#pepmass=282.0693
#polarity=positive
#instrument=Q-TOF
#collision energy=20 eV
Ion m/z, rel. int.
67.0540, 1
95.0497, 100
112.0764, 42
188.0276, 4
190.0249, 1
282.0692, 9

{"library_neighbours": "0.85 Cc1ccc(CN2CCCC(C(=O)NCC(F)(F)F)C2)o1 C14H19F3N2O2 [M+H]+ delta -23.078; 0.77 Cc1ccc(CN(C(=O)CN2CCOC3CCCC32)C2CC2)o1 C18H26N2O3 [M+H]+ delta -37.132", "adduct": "[M+H-H2O]+", "neutral_mass": "299.0724", "candidate_formulas": "C14H15ClFNO3 (+0.5 ppm), C9H15ClF5NO2 (+4.8 ppm), C8H18N3O5PS (+7.1 ppm), C13H12F3N3S (+7.3 ppm), C12H14ClF4NO (+8.6 ppm); 47 CHNOPSFCl formulas within 10 ppm", "formula": "C14H15ClFNO3", "fragments": "188.0276 C8H8ClFNO+, 112.0764 C6H10NO+, 95.0497 C6H7O+", "smiles": "O=C(Cc1ccc(F)cc1Cl)NC1CCCC1C(=O)O"}
